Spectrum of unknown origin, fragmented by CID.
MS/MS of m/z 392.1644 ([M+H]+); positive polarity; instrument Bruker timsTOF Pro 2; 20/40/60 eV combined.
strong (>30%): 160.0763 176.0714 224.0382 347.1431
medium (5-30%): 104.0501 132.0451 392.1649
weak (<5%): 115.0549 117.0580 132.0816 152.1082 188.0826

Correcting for [M+H]+, the parent compound comes out at 392.1644 - 1.0073 = 391.1571 Da.
10 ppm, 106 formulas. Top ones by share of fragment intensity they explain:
C12H25N9O2S2 -0.4 ppm, 98%
C18H23FN5O2P -0.6 ppm, 100%
C17H19F2N7O2 +0.8 ppm, 100%
C19H25N3O4S +1.4 ppm, 100%
C17H30NO5PS -2.8 ppm, 100%
Candidates C19H25N3O4S and C17H19F2N7O2 explain the spectrum equally; C19H25N3O4S is correct (+1.4 ppm, RDBE 9).
Explaining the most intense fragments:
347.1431 C18H23N2O3S+, loss of formamide (or NH3 + CO) (CH3NO)
224.0382 C10H10NO3S+, loss of C9H16N2O
160.0763 C10H10NO+, loss of C9H16N2O3S
152.1082 C9H14NO+, loss of C10H12N2O3S
132.0816 C9H10N+, loss of C10H16N2O4S
132.0451 C8H6NO+, loss of C11H20N2O3S
117.0580 C8H7N+, loss of C11H19N2O4S
115.0549 C9H7+, loss of C10H19N3O4S
104.0501 C7H6N+, loss of C12H20N2O4S
For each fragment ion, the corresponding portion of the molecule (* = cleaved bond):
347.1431 *C1CC2CCCCC2N1S(=O)(=O)c1ccc(N2CCCC2=O)cc1
224.0382 *S(=O)(=O)c1ccc(N2CCCC2=O)cc1
160.0763 *c1ccc(N2CCCC2=O)cc1
The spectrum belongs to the C19H25N3O4S compound NC(=O)C1CC2CCCCC2N1S(=O)(=O)c1ccc(N2CCCC2=O)cc1.
